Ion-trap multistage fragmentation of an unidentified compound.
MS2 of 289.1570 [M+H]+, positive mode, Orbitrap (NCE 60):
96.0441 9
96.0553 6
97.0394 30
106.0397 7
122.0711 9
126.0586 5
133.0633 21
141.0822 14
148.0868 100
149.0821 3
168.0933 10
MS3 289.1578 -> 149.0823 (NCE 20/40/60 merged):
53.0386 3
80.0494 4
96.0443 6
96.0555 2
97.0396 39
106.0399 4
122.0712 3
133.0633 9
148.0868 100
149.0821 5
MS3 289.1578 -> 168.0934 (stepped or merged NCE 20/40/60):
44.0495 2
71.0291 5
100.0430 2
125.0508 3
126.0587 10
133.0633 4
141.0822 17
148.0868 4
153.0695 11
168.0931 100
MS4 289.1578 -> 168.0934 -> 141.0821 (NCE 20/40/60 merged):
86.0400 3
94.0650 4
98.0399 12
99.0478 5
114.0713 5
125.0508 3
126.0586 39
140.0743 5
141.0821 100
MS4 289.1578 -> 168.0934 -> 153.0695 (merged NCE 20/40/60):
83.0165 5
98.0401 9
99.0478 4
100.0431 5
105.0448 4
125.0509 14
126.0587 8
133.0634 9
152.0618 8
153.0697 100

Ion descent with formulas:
C14H18FN6+ -(C7H9FN2)-> C7H9N4+
C14H18FN6+ -(C6H7N3)-> C8H11FN3+ -(CHN)-> C7H10FN2+
C14H18FN6+ -(C6H7N3)-> C8H11FN3+ -(CH3)-> C7H8FN3+
FORMULA	C14H17FN6
SMILES	CCc1ncnc(N2CCN(c3ncccn3)CC2)c1F
NAME	4-ethyl-5-fluoro-6-[4-(pyrimidin-2-yl)piperazin-1-yl]pyrimidine
